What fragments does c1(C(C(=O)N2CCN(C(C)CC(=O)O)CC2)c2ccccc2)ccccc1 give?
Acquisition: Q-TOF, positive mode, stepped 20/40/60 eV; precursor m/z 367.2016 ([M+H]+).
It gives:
87.0925:21 = C4H11N2+
113.1079:296 = C6H13N2+
151.0547:21
152.0624:265
165.0704:260 = C13H9+
167.0859:999 = C13H11+
173.1288:230 = C8H17N2O2+
307.1813:158 = C20H23N2O+
367.2027:552 = C22H27N2O3+
